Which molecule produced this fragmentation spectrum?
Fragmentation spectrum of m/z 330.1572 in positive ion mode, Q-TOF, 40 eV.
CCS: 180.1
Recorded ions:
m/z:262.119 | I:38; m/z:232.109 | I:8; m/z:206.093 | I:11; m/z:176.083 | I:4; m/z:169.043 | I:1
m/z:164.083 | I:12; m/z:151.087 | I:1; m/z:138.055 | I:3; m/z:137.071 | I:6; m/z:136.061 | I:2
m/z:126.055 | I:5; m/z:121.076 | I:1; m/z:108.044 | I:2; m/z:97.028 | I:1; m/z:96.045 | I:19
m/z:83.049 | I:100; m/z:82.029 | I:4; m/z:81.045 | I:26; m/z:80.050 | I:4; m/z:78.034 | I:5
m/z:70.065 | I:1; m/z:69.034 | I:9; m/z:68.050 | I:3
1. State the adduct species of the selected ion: [M+H]+
2. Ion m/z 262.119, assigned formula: C13H16N3O3+
3. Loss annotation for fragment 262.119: C3H4N2
4. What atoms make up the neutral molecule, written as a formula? C16H19N5O3
5. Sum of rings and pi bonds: 10
6. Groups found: pyrazole
7. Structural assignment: c1(-c2nnc(C3OCCC3Cn3cccn3)o2)c(C)noc1CC
